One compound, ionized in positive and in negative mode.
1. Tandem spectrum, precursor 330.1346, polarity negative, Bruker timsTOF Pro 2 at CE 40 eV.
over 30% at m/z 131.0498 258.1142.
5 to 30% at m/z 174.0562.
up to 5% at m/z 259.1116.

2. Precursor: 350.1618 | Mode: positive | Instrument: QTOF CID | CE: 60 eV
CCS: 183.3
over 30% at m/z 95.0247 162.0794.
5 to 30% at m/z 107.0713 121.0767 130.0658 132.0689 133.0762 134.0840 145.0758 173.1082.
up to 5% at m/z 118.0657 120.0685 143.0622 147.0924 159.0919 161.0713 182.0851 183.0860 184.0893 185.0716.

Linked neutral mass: 349.1524 from 330.1346 as [M-H-H2O]-, 349.1545 from 350.1618 as [M+H]+
{"formula": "C19H19N5O2", "fragments": "from the [M+H]+ precursor, 145.0758 C9H9N2+; 134.0840 C8H10N2+; 133.0762 C8H9N2+; 121.0767 C7H9N2+; 95.0247 C4H3N2O+", "smiles": "N#CCC1(CN2C(=O)CCc3cc(NC(=O)c4cn[nH]c4)ccc32)CC1"}
